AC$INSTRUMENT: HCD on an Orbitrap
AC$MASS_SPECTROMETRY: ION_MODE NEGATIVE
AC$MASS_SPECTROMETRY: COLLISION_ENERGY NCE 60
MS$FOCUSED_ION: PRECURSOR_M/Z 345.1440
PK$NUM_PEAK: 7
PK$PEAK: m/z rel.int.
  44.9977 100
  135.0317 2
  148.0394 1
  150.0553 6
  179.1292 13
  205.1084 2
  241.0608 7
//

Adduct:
[M+HCOO]-
neutral_monoisotopic_mass:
300.1474
What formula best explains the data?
C17H20N2O3
Which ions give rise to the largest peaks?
241.0608 C13H9N2O3-, 150.0553 C8H8NO2-
What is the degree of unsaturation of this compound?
9
Give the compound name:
N-(3-methoxy-4-propoxybenzyl)nicotinamide
Which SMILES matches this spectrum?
CCCOc1ccc(CNC(=O)c2cccnc2)cc1OC
